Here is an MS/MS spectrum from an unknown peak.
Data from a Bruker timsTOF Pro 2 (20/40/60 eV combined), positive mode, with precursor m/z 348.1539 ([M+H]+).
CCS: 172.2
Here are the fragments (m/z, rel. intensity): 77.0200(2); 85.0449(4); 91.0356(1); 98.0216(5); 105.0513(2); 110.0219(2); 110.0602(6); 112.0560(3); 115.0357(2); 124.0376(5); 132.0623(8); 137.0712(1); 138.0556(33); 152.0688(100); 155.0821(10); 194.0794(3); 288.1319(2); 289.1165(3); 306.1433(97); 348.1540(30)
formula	C15H20F3N3O3
groups	amide; piperidine; trifluoromethyl
smiles	CCCc1nc(C(=O)NC2CCC(C(F)(F)F)N(C(C)=O)C2)co1
